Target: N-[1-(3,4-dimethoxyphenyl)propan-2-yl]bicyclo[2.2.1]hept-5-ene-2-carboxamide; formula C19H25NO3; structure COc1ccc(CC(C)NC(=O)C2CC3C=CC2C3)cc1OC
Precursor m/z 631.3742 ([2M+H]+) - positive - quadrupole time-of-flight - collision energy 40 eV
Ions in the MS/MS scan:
93.0703 | 2 / 121.0657 | 3 / 179.1069 | 55 / 196.1322 | 7 / 250.1441 | 100 / 316.1903 | 63
